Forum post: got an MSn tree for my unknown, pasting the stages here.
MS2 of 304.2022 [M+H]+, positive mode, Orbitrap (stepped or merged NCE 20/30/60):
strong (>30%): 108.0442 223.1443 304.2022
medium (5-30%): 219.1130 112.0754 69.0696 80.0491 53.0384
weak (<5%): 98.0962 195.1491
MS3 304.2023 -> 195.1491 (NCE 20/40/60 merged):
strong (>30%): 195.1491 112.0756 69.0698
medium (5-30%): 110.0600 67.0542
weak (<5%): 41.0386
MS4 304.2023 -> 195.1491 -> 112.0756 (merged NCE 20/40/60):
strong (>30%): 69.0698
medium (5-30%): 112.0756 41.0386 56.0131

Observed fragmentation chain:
C17H26N3O2+ -(C6H7NO)-> C11H19N2O+ -(C5H9N)-> C6H10NO+
{"formula": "C17H25N3O2", "smiles": "Cn1cccc1C(=O)N1CCC(C(=O)N2CCCCC2)CC1"}
